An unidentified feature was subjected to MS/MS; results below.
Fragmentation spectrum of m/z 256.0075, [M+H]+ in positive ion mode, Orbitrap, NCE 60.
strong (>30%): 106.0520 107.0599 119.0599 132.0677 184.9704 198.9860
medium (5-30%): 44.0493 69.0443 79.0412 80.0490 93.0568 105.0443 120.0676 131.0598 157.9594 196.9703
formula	C9H10BrN3O
smiles	O=C1CN(c2cncc(Br)c2)CCN1
